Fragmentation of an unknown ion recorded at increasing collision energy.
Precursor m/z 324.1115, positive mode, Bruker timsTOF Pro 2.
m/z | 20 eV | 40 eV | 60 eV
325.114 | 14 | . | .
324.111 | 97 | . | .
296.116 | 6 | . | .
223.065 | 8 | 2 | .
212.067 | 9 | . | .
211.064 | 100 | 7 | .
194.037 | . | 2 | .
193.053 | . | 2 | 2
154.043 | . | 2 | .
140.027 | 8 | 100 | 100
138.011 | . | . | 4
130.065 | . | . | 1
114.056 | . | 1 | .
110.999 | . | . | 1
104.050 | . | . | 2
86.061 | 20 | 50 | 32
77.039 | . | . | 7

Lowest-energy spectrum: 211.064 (C10H12ClN2O+) on top. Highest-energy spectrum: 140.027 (C7H7ClN+) on top.
adduct: [M+H]+
formula: C15H18ClN3O3
smiles: O=C(NC1CCN(c2ccccc2Cl)C1=O)C1CNCCO1
name: N-[1-(2-chlorophenyl)-2-oxopyrrolidin-3-yl]morpholine-2-carboxamide
